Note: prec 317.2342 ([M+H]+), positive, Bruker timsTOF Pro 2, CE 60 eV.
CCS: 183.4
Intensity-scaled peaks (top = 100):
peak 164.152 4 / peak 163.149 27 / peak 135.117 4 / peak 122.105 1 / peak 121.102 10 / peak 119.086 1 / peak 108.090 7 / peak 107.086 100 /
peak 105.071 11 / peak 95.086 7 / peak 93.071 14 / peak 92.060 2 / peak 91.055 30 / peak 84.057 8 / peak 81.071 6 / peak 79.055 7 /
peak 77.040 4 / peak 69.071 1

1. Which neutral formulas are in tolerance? C18H28N4O (+1.9 ppm), C8H26F2N10O (+3.2 ppm), C16H33N2O2P (-3.3 ppm), C17H32O5 (+6.2 ppm); 10 CHNOPSFCl formulas within 10 ppm
2. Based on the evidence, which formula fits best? C18H28N4O
3. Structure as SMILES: CN(Cc1nncn1C)C(=O)C12CC3CC(C)(CC(C)(C3)C1)C2
